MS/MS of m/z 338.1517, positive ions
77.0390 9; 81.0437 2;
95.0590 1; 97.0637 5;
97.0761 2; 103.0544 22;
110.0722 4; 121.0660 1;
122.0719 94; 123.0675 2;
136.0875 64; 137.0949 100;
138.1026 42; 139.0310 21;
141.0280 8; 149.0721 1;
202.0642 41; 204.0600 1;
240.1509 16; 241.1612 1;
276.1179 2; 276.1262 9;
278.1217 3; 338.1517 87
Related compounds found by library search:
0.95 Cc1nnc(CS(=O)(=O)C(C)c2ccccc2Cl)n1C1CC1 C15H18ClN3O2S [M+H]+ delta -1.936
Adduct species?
[M+Na]+
Which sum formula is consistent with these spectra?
C14H25N3O3S
Can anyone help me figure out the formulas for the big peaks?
202.0642 C7H12N3O2S+, 139.0310 C4H8N2NaS+, 137.0949 C7H14NaO+, 97.0637 C6H9O+, 77.0390 C6H5+
Write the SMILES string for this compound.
CCOCC1CCCN(S(=O)(=O)c2c[nH]c(C(C)C)n2)C1
Name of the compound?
3-(ethoxymethyl)-1-{[2-(propan-2-yl)-1H-imidazol-4-yl]sulfonyl}piperidine
Instrument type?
Bruker timsTOF Pro 2
Energy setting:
stepped 20/40/60 eV
CCS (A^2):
173.9
